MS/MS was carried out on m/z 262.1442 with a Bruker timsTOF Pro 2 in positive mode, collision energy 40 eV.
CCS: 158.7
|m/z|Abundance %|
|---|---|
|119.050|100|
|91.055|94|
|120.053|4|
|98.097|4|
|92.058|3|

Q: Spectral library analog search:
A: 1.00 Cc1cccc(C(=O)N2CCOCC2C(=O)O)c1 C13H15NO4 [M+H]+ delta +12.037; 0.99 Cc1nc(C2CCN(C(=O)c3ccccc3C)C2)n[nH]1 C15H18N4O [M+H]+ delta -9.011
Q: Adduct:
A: [M+H]+
Q: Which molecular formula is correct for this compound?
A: C15H19NO3
Q: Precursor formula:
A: C15H20NO3+
Q: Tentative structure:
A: Cc1ccccc1C(=O)NC1(C(=O)O)CCCCC1
